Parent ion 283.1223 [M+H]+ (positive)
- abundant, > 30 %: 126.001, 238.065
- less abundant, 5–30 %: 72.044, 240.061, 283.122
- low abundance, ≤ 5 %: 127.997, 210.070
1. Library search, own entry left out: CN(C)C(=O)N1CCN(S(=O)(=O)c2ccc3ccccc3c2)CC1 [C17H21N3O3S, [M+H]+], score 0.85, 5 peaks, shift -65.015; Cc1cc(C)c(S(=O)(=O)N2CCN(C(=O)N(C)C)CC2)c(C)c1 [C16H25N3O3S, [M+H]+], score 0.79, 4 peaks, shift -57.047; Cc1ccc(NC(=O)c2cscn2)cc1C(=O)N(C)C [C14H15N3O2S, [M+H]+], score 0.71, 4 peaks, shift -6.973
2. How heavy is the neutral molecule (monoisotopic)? 282.1150
3. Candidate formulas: C12H18N4O2S (-0.1 ppm), C7H19ClN8S (+2.9 ppm), C13H19N2O3P (+6.0 ppm), C9H17ClF2N6 (-7.5 ppm); 27 CHNOPSFCl formulas within 10 ppm
4. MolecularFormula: C12H18N4O2S
5. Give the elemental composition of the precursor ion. C12H19N4O2S+
6. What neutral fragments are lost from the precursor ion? C2H7N (dimethylamine or ethylamine) to 238.065
7. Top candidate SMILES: Cc1cc(C(=O)N2CCN(C(=O)N(C)C)CC2)ns1
8. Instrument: Bruker timsTOF Pro 2
9. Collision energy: 20 eV
10. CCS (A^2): 159.2
